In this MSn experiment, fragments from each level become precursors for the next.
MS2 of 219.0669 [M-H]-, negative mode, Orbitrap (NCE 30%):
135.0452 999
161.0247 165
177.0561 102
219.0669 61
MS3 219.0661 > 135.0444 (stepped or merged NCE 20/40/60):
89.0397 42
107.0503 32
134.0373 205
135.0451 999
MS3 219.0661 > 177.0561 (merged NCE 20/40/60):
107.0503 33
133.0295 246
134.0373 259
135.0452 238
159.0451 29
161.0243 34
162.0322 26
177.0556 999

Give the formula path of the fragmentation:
C12H11O4- -(C4H4O2)-> C8H7O2-
C12H11O4- -(C2H2O)-> C10H9O3-
FORMULA	C12H12O4
SMILES	c1cc(C=CC(O)=CC(C)=O)cc(O)c1O
NAME	hispolon
